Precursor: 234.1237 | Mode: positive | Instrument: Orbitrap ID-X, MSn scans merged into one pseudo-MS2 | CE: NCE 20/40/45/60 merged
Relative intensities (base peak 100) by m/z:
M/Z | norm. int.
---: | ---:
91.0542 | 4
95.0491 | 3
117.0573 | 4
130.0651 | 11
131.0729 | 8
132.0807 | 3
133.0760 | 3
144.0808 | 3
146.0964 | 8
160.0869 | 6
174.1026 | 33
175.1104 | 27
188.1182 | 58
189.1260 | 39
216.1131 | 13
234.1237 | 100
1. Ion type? [M+H]+
2. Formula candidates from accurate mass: C12H15N3O2 (0.0 ppm), C7H16ClN7 (+3.7 ppm), C9H16FN3O3 (-4.9 ppm)
3. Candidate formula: C12H15N3O2
4. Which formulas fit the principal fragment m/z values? 216.1131 C12H14N3O+; 189.1260 C11H15N3+; 188.1182 C11H14N3+; 175.1104 C10H13N3+; 174.1026 C10H12N3+
5. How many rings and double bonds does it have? 7
6. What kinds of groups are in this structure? carboxylic acid, pyridine, pyrazole
7. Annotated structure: Cc1nc2c(c(C)nn2C)c(C)c1CC(=O)O
8. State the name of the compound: 2-{tetramethyl-1H-pyrazolo[3,4-b]pyridin-5-yl}acetic acid
